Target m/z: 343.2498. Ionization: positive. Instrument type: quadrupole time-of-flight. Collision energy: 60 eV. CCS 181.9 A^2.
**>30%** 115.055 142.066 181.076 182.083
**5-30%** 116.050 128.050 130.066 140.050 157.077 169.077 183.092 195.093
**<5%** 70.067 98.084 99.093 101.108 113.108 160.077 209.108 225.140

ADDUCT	[M+H]+
CANDIDATE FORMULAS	C20H30N4O (+1.6 ppm), C17H31FN4O2 (-1.7 ppm), C20H38S2 (+3.0 ppm), C19H35ClN2O (-3.7 ppm); 14 CHNOPSFCl formulas within 10 ppm
FORMULA	C20H30N4O
PRECURSOR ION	C20H31N4O+
FRAGMENTS	183.092 C12H11N2+, 182.083 C12H10N2+, 181.076 C12H9N2+, 169.077 C11H9N2+, 157.077 C10H9N2+, 142.066 C10H8N+, 140.050 C10H6N+, 130.066 C9H8N+
SMILES	CC(C)C(CNc1nc2ccccc2cc1CO)N1CCN(C)CC1
